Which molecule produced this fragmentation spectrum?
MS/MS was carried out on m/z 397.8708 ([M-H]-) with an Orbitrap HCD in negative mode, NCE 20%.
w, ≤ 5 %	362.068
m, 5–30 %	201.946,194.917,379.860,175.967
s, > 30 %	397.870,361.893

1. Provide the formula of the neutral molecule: C13H6Cl5NO3
2. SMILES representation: O=C(Nc1cc(Cl)cc(Cl)c1O)c1c(O)c(Cl)cc(Cl)c1Cl
3. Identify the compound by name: Oxyclozanide
